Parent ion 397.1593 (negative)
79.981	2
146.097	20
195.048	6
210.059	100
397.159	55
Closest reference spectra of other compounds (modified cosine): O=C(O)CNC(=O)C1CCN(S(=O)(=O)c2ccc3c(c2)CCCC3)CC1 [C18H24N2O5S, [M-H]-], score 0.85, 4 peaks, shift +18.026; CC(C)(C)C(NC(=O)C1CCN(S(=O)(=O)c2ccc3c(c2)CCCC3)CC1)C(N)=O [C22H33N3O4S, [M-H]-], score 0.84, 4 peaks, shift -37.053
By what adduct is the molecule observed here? [M-H]-
Assigned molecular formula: C22H26N2O3S
Assigned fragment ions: 210.059 C10H12NO2S-, 195.048 C10H11O2S-, 146.097 C10H12N-
Substructures: lactam; sulfonamide; benzene ring
What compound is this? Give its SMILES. C1CCCc2cc(S(=O)(=O)NCC3CC(=O)N(c4ccc(C)cc4)C3)ccc21
MS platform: Orbitrap ID-X
Energy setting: merged NCE 20/45/60
